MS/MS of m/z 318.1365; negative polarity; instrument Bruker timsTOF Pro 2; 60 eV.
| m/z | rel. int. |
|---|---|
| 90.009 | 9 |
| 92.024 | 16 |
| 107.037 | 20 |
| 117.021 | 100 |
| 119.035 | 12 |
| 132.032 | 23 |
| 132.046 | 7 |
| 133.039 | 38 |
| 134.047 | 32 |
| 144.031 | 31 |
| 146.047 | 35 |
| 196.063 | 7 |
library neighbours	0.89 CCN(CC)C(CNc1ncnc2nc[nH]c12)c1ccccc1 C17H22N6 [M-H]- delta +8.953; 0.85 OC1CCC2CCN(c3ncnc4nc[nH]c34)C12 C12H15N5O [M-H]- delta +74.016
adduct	[M-H]-
neutral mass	319.1433
candidate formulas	C18H17N5O (+1.5 ppm), C15H21N5OS (-9.1 ppm), C12H21F4NO4 (+9.7 ppm), C18H22FNOS (+9.9 ppm); 34 CHNOPSFCl formulas within 10 ppm
formula	C18H17N5O
smiles	C1=CC2(CCCN(c3ncnc4nc[nH]c34)C2)Oc2ccccc21
